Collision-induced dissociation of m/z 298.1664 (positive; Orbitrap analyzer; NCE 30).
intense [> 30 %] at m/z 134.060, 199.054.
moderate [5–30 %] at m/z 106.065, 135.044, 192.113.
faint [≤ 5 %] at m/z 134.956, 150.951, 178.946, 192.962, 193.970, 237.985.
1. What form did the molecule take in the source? [M+H]+
2. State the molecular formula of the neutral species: C16H19N5O
3. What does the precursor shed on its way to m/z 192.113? C6H6N2
4. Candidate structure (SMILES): CNc1ccccc1C(=O)N1CCN(c2cnccn2)CC1
